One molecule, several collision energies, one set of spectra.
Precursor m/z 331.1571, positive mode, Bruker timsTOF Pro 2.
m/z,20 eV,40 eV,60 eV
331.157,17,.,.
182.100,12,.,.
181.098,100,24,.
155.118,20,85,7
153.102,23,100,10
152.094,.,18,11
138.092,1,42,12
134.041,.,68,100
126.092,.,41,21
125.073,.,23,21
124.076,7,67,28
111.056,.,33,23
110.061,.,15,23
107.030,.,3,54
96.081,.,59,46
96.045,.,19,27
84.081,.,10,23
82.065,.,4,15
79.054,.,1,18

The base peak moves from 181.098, C9H13N2O2+, at the lowest energy to 134.041, C8H5FN+, at the highest.
Give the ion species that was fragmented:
[M+H]+
Main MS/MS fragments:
181.098 C9H13N2O2+; 155.118 C8H15N2O+; 153.102 C8H13N2O+; 152.094 C8H12N2O+; 138.092 C8H12NO+; 134.041 C8H5FN+; 126.092 C7H12NO+; 107.030 C7H4F+
Composition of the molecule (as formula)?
C17H19FN4O2
SMILES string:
CN1CC2C(CCCN2C(=O)NCc2ccc(C#N)c(F)c2)C1=O
